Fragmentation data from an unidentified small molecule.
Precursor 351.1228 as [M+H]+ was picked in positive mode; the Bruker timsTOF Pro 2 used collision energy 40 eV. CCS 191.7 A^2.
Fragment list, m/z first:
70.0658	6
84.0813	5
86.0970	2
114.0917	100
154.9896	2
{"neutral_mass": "350.1146", "precursor_ion": "C16H20ClN4O3+", "fragments": "114.0917 C6H12NO+; 84.0813 C5H10N+; 70.0658 C4H8N+", "formula": "C16H19ClN4O3", "rdbe": "9", "groups": "amide; phenol; tertiary amine; benzene ring; morpholine; pyrazole; aryl chloride", "smiles": "O=C(Nc1cnn(CCN2CCOCC2)c1)c1ccc(O)c(Cl)c1"}
